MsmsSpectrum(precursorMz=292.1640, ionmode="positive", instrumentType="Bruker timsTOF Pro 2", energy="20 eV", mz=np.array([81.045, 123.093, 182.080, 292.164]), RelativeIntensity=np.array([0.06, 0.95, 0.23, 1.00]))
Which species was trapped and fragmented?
[M+H]+
Which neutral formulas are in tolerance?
C10H22ClN7O (-2.4 ppm), C13H20F3N3O (+3.0 ppm), C6H17F4N9 (+8.3 ppm), C10H21N5O5 (+8.4 ppm), C12H22FN3O4 (-9.3 ppm); 15 CHNOPSFCl formulas within 10 ppm
What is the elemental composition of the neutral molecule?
C13H20F3N3O
What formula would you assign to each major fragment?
182.080 C7H11F3NO+
Annotated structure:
CC(C)n1ccnc1CN1CCC(O)(C(F)(F)F)CC1
